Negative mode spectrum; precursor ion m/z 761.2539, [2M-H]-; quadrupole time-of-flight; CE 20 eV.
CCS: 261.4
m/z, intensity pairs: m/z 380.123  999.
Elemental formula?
C18H18F3N3O3
Major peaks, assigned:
380.123 C18H17F3N3O3-
